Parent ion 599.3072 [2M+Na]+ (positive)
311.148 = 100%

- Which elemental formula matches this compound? C15H20N4O2
- Hydrogen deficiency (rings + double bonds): 8
- MS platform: Bruker timsTOF Pro 2
- Energy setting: 20 eV
- CCS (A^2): 249.3
